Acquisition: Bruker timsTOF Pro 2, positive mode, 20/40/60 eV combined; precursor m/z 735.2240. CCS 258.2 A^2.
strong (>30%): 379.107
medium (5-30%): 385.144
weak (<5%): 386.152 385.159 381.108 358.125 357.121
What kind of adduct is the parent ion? [2M+Na]+. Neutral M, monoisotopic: 356.1172. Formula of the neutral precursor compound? C19H17FN2O4.
